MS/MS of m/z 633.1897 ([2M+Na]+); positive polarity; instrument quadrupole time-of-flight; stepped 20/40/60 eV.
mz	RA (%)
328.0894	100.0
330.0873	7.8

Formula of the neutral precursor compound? C15H16FN3OS
